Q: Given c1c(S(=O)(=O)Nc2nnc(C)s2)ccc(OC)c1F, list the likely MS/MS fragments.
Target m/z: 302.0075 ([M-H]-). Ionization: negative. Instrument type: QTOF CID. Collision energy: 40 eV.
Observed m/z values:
• 110.017 4
• 125.041 11
• 126.013 2
• 150.023 22
• 189.003 5
• 213.985 100
• 229.009 34
Collision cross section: 163.2
